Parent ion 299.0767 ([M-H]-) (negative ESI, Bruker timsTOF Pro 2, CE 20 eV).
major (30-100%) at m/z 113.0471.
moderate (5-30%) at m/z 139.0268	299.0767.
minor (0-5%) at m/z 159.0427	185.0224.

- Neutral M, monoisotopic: 300.0834
- Provide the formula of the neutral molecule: C12H11F3N4O2
- What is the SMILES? O=C(Cc1ccc(C(F)(F)F)cc1)NCc1n[nH]c(=O)[nH]1
